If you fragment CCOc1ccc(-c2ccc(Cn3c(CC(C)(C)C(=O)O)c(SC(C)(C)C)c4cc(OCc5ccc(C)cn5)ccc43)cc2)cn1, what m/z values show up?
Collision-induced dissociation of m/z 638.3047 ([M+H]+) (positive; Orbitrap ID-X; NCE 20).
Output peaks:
# s (>30%)
212.107; 638.304; 582.242
# m (5-30%)
476.176; 138.037
# w (<5%)
370.134; 399.209
